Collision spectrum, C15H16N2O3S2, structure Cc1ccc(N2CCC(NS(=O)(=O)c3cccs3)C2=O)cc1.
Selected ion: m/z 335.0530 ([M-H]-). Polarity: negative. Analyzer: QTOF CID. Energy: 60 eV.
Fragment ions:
82.997 100 | 146.958 21 | 187.985 15 | 97.012 9 | 106.067 8 | 96.004 7 | 96.999 7 | 77.966 4 | 63.963 3 | 81.988 2
